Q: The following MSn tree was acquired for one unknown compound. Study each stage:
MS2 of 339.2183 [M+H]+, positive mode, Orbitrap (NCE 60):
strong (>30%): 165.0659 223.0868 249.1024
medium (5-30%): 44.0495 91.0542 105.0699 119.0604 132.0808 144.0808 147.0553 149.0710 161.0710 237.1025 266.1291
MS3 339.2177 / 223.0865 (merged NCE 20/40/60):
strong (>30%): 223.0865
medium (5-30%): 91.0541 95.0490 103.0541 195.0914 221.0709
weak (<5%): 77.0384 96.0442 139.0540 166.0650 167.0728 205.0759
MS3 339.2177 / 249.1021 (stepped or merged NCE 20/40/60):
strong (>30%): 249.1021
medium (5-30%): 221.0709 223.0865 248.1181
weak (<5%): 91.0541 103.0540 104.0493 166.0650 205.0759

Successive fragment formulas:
C20H27N4O+, minus C6H16N2 gives C14H11N2O+
C20H27N4O+, minus C4H14N2 gives C16H13N2O+
1. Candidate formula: C20H26N4O
2. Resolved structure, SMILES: CCN(CC)C(=O)c1cccnc1N1CCNC(c2ccccc2)C1
3. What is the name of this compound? N,N-DIETHYL-2-(3-PHENYLPIPERAZIN-1-YL)PYRIDINE-3-CARBOXAMIDE
